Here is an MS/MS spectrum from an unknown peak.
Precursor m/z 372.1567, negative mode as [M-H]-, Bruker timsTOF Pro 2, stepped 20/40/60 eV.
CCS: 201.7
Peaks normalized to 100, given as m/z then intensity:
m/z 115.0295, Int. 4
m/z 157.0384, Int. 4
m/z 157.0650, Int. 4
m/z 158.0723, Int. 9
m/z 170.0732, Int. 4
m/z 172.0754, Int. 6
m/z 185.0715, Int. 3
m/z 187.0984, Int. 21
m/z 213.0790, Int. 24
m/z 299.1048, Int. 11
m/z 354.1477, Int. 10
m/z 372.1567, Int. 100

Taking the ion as [M-H]-, the neutral mass is 372.1567 + 1.0073 = 373.1640 Da.
Of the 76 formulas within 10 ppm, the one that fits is C20H19N7O (-3.0 ppm, RDBE 15).
Key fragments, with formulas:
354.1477 C20H16N7-, loss of water (H2O)
213.0790 C11H9N4O-, loss of C9H9N3
187.0984 C10H11N4-, loss of C10H7N3O
170.0732 C10H8N3-, loss of C10H10N4O
158.0723 C9H8N3-, loss of C11H10N4O
Fragment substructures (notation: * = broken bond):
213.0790 *C(=O)Nc1ccccc1-c1nc(CC)n[nH]1
187.0984 *Nc1ccccc1-c1nc(CC)n[nH]1
170.0732 *c1ccccc1-c1nc(CC)n[nH]1
158.0723 *c1ccc(-c2nnc(C)[nH]2)cc1
These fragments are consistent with N-[2-(3-ethyl-1H-1,2,4-triazol-5-yl)phenyl]-4-(5-methyl-4H-1,2,4-triazol-3-yl)benzamide, C20H19N7O (C(=O)(Nc1ccccc1-c1nc(CC)n[nH]1)c1ccc(-c2nnc(C)[nH]2)cc1).
